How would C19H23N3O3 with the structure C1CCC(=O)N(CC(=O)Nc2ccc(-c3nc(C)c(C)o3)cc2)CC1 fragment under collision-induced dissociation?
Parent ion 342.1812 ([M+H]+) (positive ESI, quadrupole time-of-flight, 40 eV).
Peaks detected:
dominant [over 30%]: [98.0968 [C6H12N+] 126.0917 [C7H12NO+]]
intermediate [5 to 30%]: [154.0861 [C8H12NO2+] 189.1031 [C11H13N2O+]]
